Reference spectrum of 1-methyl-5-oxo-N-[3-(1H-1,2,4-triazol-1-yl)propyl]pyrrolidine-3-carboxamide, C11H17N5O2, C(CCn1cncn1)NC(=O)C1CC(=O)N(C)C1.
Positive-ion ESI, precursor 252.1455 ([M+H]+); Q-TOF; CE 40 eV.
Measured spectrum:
(84.045, 18) <C4H6NO+>
(98.061, 6) <C5H8NO+>
(110.072, 6) <C5H8N3+>
(112.040, 43) <C5H6NO2+>
(112.076, 13) <C6H10NO+>
(140.071, 100) <C7H10NO2+>
Ion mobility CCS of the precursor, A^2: 148.8
